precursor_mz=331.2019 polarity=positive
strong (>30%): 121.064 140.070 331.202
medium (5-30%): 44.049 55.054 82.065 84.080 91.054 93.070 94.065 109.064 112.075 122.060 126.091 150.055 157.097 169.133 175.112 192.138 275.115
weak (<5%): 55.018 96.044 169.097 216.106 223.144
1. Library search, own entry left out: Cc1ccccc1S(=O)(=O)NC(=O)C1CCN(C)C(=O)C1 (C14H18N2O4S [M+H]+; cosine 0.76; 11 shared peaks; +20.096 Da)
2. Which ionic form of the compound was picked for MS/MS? [M+H]+
3. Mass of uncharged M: 330.1943
4. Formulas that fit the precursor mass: C11H28ClFN6O2 (0.0 ppm), C19H26N2O3 (+0.9 ppm), C9H24F2N8O3 (+2.1 ppm); 16 CHNOPSFCl formulas within 5 ppm
5. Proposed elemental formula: C19H26N2O3
6. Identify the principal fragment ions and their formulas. 192.138 C12H18NO+; 140.070 C7H10NO2+; 121.064 C8H9O+
7. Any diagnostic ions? 91.054 = benzyl/tropylium; 84.080 = tetrahydropyridinium (piperidine type)
8. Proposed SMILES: COc1ccccc1CC1CCCN1C(=O)C1CCN(C)C(=O)C1
9. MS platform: Orbitrap ID-X
10. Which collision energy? stepped or merged NCE 20/30/60
